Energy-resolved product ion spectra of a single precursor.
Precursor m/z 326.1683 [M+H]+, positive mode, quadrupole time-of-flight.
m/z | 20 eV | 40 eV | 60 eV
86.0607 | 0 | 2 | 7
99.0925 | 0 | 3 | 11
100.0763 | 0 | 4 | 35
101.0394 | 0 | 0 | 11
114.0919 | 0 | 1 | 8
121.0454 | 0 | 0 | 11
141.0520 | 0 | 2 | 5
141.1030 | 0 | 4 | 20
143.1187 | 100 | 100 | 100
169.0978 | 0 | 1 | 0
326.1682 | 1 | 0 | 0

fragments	143.1187 C7H15N2O+; 141.1030 C7H13N2O+; 100.0763 C5H10NO+; 99.0925 C5H11N2+
formula	C16H21F2N3O2
smiles	O=C(NCCc1cc(F)ccc1F)N1CCN2CCOCC2C1
